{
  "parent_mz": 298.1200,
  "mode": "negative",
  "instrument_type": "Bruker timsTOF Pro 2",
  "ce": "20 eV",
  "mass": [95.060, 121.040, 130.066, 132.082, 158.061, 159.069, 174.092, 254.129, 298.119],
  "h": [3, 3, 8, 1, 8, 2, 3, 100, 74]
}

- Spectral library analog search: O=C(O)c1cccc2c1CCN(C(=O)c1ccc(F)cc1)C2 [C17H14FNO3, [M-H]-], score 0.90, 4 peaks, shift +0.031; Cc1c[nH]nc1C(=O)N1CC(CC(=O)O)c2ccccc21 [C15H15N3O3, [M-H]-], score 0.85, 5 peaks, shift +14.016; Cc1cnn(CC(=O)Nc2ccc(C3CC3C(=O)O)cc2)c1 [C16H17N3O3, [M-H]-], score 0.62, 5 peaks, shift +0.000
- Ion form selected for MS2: [M-H]-
- Neutral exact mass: 299.1270
- Possible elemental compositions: C16H17N3O3 (+1.0 ppm), C11H18ClN7O (+3.8 ppm), C11H23FNO5P (-8.4 ppm); 32 CHNOPSFCl formulas within 10 ppm
- Molecular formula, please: C16H17N3O3
- Molecular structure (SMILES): Cn1cc(CC(=O)N2CCc3c(cccc3C(=O)O)C2)cn1
